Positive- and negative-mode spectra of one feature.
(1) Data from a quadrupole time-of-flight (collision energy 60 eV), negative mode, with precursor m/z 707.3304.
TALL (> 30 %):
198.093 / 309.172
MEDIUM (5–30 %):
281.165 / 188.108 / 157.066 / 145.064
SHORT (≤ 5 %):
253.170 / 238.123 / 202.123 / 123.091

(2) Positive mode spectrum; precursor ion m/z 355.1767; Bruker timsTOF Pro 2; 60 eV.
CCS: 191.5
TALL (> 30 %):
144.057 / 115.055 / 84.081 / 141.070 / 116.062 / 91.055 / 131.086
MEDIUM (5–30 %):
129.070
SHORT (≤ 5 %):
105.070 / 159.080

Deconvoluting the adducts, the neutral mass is 354.1688 from 707.3304 as [2M-H]-, 354.1694 from 355.1767 as [M+H]+.
- Molecular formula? C19H22N4O3
- Major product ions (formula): from the [M+H]+ precursor, 144.057 C8H6N3+; 141.070 C11H9+; 116.062 C9H8+; 115.055 C9H7+; 84.081 C5H10N+
- In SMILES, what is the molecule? Cc1cccc(C2CC2C(=O)N2CCCC(n3cc(C(=O)O)nn3)C2)c1
